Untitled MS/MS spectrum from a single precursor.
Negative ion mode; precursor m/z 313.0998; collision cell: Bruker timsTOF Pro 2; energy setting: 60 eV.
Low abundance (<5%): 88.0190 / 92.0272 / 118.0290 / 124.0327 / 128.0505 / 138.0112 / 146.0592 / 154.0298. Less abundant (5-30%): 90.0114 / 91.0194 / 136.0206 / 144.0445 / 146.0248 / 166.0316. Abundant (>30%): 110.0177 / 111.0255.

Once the [M-H]- adduct is accounted for, M = 313.0998 + 1.0073 = 314.1071 Da.
Even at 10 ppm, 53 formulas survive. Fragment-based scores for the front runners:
C17H15FN2O3 +1.3 ppm, 100%
C13H14N8S +2.7 ppm, 100%
C20H14N2O2 +4.9 ppm, 100%
Fragment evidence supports C17H15FN2O3 and C13H14N8S equally; accepted formula C17H15FN2O3 at +1.3 ppm with RDBE 11.
Subformula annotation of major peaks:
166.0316 C8H5FNO2-, loss of C9H9NO
146.0248 C8H4NO2-, loss of C9H10FNO
144.0445 C9H6NO-, loss of C8H8FNO2
136.0206 C7H3FNO-, loss of C10H11NO2
111.0255 C6H4FO-, loss of C11H10N2O2
110.0177 C6H3FO-, loss of C11H11N2O2
91.0194 C6H3O-, loss of C11H11FN2O2
90.0114 C6H2O-, loss of C11H12FN2O2
It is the C17H15FN2O3 compound drawn as c1(C(=O)NCC2CC(=O)Nc3ccccc32)ccc(O)cc1F.
Stereochemistry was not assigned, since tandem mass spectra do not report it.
